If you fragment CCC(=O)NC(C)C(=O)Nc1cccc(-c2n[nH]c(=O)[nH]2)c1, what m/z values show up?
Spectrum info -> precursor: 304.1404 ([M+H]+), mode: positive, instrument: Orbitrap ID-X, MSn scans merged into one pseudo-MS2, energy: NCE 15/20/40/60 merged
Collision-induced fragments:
mz = [248.1143, 177.0772, 135.0791, 134.0712, 128.0706, 119.0603, 118.0525, 110.0600, 107.0603, 100.0756, 92.0494, 80.0494, 65.0385, 57.0334, 44.0495];
int = [5, 100, 5, 17, 24, 16, 13, 3, 5, 15, 16, 4, 17, 4, 30];
